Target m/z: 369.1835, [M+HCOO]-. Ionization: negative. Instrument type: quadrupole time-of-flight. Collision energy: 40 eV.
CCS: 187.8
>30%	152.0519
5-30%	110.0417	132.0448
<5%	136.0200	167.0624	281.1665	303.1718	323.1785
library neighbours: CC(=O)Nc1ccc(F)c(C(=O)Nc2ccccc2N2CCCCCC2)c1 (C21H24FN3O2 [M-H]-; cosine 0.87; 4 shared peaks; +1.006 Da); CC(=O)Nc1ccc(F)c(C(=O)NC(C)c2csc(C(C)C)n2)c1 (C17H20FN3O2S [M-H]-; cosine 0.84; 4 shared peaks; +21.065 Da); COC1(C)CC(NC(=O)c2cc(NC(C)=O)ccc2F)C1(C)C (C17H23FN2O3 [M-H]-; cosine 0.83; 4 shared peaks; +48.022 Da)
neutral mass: 324.1849
formula: C17H25FN2O3
fragments: 152.0519 C8H7FNO-; 132.0448 C8H6NO-; 110.0417 C6H5FN-
smiles: CC(=O)Nc1ccc(F)c(C(=O)NCC(C)(O)CCC(C)C)c1
